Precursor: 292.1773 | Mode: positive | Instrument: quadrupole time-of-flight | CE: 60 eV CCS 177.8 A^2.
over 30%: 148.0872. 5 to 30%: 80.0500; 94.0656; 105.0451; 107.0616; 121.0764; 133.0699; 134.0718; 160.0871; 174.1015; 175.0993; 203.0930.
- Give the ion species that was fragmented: [M+H]+
- exact_mass_neutral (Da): 291.1695
- What's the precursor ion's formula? C14H22N5O2+
- For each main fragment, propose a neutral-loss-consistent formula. 203.0930 C10H11N4O+; 175.0993 C9H11N4+; 174.1015 C10H12N3+; 160.0871 C9H10N3+; 148.0872 C8H10N3+; 121.0764 C7H9N2+; 107.0616 C6H7N2+; 80.0500 C5H6N+
- Give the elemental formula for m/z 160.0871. C9H10N3+
- Identify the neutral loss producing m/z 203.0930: C4H11NO
- Empirical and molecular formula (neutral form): C14H21N5O2
- What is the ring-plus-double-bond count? 7
- Key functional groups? methoxy, tertiary amine, aniline nitrogen, carbamate, piperazine, pyrimidine
- Connectivity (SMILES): COC(=O)N1CCc2nc(N3CCN(C)CC3)ncc2C1
